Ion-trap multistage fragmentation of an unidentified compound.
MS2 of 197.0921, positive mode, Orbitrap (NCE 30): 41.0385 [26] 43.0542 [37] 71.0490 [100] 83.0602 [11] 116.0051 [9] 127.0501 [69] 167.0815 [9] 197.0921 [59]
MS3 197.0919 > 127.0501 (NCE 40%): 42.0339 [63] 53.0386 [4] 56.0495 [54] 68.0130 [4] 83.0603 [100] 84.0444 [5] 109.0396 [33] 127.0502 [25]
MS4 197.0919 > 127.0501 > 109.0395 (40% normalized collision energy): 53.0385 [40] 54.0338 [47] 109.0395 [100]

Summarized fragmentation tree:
C9H13N2O3+ -(C4H6O)-> C5H7N2O2+ -(H2O)-> C5H5N2O+
ADDUCT: [M+H]+
FORMULA: C9H12N2O3
SMILES: Cc1nn(C2CCOC2)cc1C(=O)O
